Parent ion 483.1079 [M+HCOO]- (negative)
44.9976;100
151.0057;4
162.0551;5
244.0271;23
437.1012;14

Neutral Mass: 438.1095
Formula: C22H19ClN4O4
Fragments: 437.1012 C22H18ClN4O4-, 244.0271 C12H7ClN3O-
Groups: amide; methoxy; aniline nitrogen; benzene ring; pyridine; aryl chloride
Smiles: COc1cc(CNc2ccc(Cl)c(-c3nc4ncccc4o3)c2)ccc1OCC(N)=O
Instrument: Orbitrap ID-X
Collision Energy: merged NCE 15/20/60
